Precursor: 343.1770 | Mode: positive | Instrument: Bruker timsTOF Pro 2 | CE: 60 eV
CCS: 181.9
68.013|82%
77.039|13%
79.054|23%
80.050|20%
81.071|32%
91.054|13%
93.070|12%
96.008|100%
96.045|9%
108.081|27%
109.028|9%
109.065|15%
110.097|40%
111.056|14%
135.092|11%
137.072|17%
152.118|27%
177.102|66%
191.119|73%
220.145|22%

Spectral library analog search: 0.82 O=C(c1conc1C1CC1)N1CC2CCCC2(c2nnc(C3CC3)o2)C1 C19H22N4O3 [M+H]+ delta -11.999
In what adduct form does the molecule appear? [M+H]+
Formula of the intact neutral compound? C18H22N4O3
Which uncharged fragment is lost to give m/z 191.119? C7H8N2O2
Which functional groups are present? amide; pyrrolidine
Proposed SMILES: CCc1nocc1C(=O)N1CC2CCCC2(c2nnc(C3CC3)o2)C1
